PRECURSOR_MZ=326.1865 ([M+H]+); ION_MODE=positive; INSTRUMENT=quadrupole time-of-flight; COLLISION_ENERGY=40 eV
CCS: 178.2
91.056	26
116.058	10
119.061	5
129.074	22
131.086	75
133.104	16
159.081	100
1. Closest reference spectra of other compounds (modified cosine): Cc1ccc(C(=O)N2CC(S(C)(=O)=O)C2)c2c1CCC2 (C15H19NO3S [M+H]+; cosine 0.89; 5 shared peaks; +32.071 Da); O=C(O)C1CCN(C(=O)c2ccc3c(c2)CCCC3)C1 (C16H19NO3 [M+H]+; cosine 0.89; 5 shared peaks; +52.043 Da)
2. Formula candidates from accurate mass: C10H25FN7O2P (+0.3 ppm), C19H23N3O2 (+0.6 ppm), C13H25F2N3O4 (-6.4 ppm); 28 CHNOPSFCl formulas within 10 ppm
3. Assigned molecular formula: C19H23N3O2
4. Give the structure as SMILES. COC1CC(c2ncc[nH]2)N(C(=O)c2cccc3c2CCCC3)C1
5. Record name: 2-[(4R)-4-methoxy-1-(5,6,7,8-tetrahydronaphthalene-1-carbonyl)pyrrolidin-2-yl]-1H-imidazole
